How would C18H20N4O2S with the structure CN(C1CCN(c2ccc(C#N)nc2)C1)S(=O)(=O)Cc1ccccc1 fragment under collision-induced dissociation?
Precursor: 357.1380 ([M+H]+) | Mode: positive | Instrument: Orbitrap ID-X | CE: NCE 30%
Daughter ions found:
+++ (above 30% of base peak): 91.054
++ (5-30%): 357.138 293.176 70.065
+ (below 5%): 201.113 159.079 145.063 71.073 58.065
